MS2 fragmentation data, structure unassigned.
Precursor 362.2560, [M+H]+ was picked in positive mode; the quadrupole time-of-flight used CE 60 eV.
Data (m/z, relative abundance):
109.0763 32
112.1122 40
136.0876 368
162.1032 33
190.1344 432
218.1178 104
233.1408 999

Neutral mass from [M+H]+: 362.2560 - 1.0073 = 361.2487 Da.
Mass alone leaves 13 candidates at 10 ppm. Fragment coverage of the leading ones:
C16H32FN5O3 -0.5 ppm, 73%
C19H31N5O2 +2.6 ppm, 100%
C19H39NOS2 +3.9 ppm, 57%
C14H32ClN9 +5.0 ppm, 59%
C17H30F3N5 +9.4 ppm, 72%
Of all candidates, C19H31N5O2 explains the product ions best (+2.6 ppm, RDBE 7).
Explained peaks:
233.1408 C12H17N4O+, loss of C7H15NO
190.1344 C11H16N3+, loss of C8H16N2O2
162.1032 C9H12N3+, loss of C10H20N2O2
136.0876 C7H10N3+, loss of C12H22N2O2
112.1122 C7H14N+, loss of C12H18N4O2
109.0763 C6H9N2+, loss of C13H23N3O2
Pretty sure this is CCc1cc(N2CCC(NC(=O)N3CCCC3C(C)(C)O)CC2)ncn1 - formula checks out as C19H31N5O2.
